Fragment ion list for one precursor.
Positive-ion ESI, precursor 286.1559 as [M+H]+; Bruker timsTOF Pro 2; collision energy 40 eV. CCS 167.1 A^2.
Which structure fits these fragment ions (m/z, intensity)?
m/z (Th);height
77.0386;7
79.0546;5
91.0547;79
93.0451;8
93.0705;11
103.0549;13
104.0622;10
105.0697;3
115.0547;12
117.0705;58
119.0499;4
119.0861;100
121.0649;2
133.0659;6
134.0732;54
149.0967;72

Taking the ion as [M+H]+, the neutral mass is 286.1559 - 1.0073 = 285.1486 Da.
Q: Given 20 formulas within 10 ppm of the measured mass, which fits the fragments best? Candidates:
C13H20FN3O3 -0.9 ppm, 97%
C16H19N3O2 +3.1 ppm, 100%
C11H20ClN7 +6.1 ppm, 97%
C9H16FN9O +8.6 ppm, 100%
C13H23N3O2S -8.7 ppm, 97%
Tie-break: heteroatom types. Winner C16H19N3O2 (+3.1 ppm, RDBE 9); runner-up C9H16FN9O needs more element kinds.
Diagnostic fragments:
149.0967 C10H13O+, loss of C6H7N3O
134.0732 C7H8N3+, loss of C9H12O2
119.0861 C9H11+, loss of C7H9N3O2
117.0705 C9H9+, loss of C7H11N3O2
115.0547 C9H7+, loss of C7H13N3O2
104.0622 C8H8+, loss of C8H12N3O2
103.0549 C8H7+, loss of C8H13N3O2
93.0705 C7H9+, loss of C9H11N3O2
91.0547 C7H7+, loss of C9H13N3O2; benzyl/tropylium
Proposed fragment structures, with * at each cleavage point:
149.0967 *CCc1cc(C)ccc1OC
119.0861 *CCc1cc(C)ccc1*
117.0705 *CCc1cc(C)ccc1*
115.0547 *CCc1cc(C)ccc1*
Our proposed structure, COc1ccc(C)cc1CCNC(=O)c1cnc(C)cn1, matches the formula C16H19N3O2.
